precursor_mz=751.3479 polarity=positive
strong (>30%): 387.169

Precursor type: [2M+Na]+
Best-fit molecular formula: C22H24N2O3
Identify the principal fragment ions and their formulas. 387.169 C22H24N2NaO3+
Instrument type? Bruker timsTOF Pro 2
CE: 40 eV
CCS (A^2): 265.0
